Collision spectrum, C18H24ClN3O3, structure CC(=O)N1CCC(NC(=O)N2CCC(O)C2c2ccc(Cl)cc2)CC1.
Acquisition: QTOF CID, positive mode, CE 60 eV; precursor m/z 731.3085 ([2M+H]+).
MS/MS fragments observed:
peak_mz = { 198.0684,224.0476,169.0982,125.0161,143.1198,180.0580,126.0901,127.0877,151.0329,182.0967,125.1080,84.0809 };
ab = { 100,30,29,22,12,11,9,8,7,6,5,4 };
